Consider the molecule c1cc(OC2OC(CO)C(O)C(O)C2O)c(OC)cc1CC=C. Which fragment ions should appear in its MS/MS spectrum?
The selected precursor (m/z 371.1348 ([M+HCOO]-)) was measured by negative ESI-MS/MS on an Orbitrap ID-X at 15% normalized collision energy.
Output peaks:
44.998 100 CHO2-
161.045 5 C6H9O5-
325.090 4
371.133 4
265.071 3 C13H13O6-
235.060 2 C12H11O5-
